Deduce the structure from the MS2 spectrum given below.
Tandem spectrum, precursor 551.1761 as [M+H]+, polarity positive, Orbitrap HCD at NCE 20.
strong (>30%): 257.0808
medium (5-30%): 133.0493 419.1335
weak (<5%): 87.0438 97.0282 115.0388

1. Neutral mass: 550.1686
2. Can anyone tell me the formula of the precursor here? C26H31O13+
3. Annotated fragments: 419.1335 C21H23O9+; 257.0808 C15H13O4+; 133.0493 C5H9O4+; 115.0388 C5H7O3+
4. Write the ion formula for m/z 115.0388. C5H7O3+
5. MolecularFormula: C26H30O13
6. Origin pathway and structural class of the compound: Shikimates and Phenylpropanoids; Flavonoids; Chalcones
7. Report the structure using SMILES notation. O=C(C=Cc1ccc(O)cc1)c1ccc(OC2OC(CO)C(O)C(O)C2OC2OCC(O)(CO)C2O)cc1O
8. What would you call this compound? Licraside
